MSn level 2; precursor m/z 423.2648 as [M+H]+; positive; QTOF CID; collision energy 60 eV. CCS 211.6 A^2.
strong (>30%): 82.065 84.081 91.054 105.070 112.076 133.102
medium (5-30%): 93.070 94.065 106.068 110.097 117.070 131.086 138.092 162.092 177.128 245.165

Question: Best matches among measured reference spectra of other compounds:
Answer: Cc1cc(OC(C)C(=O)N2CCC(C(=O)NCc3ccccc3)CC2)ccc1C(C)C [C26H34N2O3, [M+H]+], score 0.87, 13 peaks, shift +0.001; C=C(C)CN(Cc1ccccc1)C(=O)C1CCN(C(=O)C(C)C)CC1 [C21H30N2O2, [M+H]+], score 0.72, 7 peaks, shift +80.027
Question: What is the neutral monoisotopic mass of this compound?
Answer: 422.2569
Question: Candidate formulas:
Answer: C20H40Cl2N4O (-0.9 ppm), C26H34N2O3 (+1.4 ppm), C26H34F4 (-5.1 ppm), C31H34O (-8.2 ppm), C21H40ClFN2OS (+9.8 ppm); 58 CHNOPSFCl formulas within 10 ppm
Question: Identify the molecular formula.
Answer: C26H34N2O3
Question: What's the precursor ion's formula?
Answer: C26H35N2O3+
Question: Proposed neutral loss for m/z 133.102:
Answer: C16H22N2O3
Question: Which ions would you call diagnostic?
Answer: 91.054 = benzyl/tropylium, 84.081 = tetrahydropyridinium (piperidine type)
Question: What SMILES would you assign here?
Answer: CC(Oc1cccc(C(C)(C)C)c1)C(=O)N1CCC(C(=O)NCc2ccccc2)CC1
